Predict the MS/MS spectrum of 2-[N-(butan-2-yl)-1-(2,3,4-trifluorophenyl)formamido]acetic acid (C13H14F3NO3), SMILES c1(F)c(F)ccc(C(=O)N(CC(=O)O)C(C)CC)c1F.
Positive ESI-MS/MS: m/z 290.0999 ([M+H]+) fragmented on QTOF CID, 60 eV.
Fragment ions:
81.014 : 31,
129.016 : 5,
131.011 : 100 (C6H2F3+),
159.006 : 71 (C7H2F3O+)
CCS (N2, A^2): 155.8
